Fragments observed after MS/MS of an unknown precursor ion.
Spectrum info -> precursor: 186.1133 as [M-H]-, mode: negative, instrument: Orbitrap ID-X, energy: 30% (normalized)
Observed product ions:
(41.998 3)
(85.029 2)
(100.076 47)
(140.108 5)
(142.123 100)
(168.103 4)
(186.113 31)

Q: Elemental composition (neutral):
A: C9H17NO3
Q: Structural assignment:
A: CC(C)(C)C(=O)NCCCC(=O)O
Q: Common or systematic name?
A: Pivagabine
